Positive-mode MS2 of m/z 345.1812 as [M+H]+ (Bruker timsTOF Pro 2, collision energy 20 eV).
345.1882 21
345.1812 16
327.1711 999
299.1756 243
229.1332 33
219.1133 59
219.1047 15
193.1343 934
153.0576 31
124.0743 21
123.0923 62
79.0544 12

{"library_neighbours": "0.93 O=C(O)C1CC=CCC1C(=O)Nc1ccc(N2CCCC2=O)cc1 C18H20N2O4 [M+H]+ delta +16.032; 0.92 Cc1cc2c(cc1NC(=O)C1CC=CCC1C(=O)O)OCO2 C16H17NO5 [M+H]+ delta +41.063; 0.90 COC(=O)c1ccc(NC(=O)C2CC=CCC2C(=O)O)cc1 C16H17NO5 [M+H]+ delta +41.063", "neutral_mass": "344.1736", "formula": "C19H24N2O4", "neutral_losses": "H2O (water) to 327.1711, CH2O2 (formic acid (or H2O + CO)) to 299.1756", "smiles": "CCCC(=O)Nc1cccc(NC(=O)C2CC=CCC2C(=O)O)c1C"}
